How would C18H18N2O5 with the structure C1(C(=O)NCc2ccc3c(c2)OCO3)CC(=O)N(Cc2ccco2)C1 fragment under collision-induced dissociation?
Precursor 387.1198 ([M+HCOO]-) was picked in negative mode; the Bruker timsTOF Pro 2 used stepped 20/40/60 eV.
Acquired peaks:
91.0181,0.02 C6H3O-
121.0311,0.03 C7H5O2-
204.0287,0.03
204.0679,0.12 C11H10NO3-
232.0621,0.97 C12H10NO4-
341.1149,1.00 C18H17N2O5-
